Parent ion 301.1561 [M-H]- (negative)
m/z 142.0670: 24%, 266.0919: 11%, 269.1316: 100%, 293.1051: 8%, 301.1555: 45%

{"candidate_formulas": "C9H24ClFN6O2 (+0.2 ppm), C17H22N2O3 (+1.1 ppm), C15H24F2N2S (+1.8 ppm); 21 CHNOPSFCl formulas within 10 ppm", "formula": "C17H22N2O3", "fragments": "269.1316 C16H17N2O2-; 142.0670 C10H8N-", "smiles": "COCC(C)(CCO)NC(=O)c1ccc2nc(C)ccc2c1", "instrument": "Bruker timsTOF Pro 2", "collision_energy": "stepped 20/40 eV", "ccs": "179.4"}
